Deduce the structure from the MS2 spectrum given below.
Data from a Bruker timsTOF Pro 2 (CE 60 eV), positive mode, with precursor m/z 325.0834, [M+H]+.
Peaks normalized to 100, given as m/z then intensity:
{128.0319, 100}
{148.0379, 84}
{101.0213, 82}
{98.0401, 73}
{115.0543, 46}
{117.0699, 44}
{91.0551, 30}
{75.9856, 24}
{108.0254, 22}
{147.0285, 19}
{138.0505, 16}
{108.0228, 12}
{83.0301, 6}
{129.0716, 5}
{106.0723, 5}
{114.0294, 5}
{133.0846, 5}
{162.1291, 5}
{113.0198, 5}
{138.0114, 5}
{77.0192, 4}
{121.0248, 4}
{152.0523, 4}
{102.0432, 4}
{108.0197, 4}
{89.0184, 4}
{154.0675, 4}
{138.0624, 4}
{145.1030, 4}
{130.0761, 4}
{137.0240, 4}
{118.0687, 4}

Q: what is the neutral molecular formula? C12H15F3N2O3S. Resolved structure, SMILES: CCCCS(=O)(=O)NCC(=O)Nc1ccc(F)c(F)c1F.
